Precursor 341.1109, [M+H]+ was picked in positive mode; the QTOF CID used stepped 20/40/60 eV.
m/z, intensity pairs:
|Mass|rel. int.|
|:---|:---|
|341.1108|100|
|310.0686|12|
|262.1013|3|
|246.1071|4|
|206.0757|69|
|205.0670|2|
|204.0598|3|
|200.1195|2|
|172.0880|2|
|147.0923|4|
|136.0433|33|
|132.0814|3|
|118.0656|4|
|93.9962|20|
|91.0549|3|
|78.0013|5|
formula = C14H20N4O2S2
smiles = CNS(=O)(=O)CCCSc1nnc(-c2ccc(C)cc2)n1C
